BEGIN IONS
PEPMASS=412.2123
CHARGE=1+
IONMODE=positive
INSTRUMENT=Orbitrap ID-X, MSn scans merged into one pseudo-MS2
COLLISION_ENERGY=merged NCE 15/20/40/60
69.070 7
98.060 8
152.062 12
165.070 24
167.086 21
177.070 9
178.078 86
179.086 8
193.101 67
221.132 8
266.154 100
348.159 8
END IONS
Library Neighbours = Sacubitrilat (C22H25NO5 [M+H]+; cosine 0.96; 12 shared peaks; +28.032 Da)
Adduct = [M+H]+
Neutral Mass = 411.2046
Formula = C24H29NO5
Fragments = 266.154 C18H20NO+, 193.101 C15H13+, 178.078 C14H10+
Smiles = CCOC(=O)C(C)CC(Cc1ccc(-c2ccccc2)cc1)NC(=O)CCC(=O)O
Name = Sacubitril
